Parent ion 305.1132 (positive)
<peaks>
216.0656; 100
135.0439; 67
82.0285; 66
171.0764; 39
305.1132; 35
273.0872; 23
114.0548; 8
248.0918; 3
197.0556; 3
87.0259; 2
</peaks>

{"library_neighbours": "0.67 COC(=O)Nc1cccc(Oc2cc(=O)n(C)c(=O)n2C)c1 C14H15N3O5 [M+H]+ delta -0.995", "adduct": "[M+H]+", "neutral_mass": "304.1059", "formula": "C15H16N2O5", "fragments": "273.0872 C14H13N2O4+; 216.0656 C12H10NO3+; 135.0439 C8H7O2+", "neutral_losses": "CH4O (methanol) to 273.0872", "name": "methyl 2-[(1,3-dimethyl-2,6-dioxo-1,2,3,6-tetrahydro-4-pyrimidinyl)oxy]-5-methylbenzoate", "smiles": "COC(=O)c1cc(C)ccc1Oc1cc(=O)n(C)c(=O)n1C", "instrument": "Orbitrap ID-X", "collision_energy": "NCE 30"}
